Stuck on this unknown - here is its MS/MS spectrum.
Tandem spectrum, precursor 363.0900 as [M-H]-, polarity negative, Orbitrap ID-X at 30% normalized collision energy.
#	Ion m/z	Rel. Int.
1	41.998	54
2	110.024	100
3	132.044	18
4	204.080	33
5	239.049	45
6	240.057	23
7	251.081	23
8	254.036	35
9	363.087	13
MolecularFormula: C21H17ClN2O2
Proposed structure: c1(C(=O)NCC(c2ccccc2Cl)c2c[nH]c3ccccc23)ccco1
